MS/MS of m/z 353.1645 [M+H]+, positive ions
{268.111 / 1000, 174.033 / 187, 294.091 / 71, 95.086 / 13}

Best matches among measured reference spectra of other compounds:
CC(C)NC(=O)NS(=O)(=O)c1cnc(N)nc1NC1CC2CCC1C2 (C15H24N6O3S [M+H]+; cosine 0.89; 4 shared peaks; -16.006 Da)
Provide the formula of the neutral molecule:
C16H24N4O3S
Annotation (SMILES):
CC(C)NC(=O)NS(=O)(=O)c1cnccc1NC1CC2CCC1C2
MS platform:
Orbitrap ID-X
Energy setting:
30% (normalized)
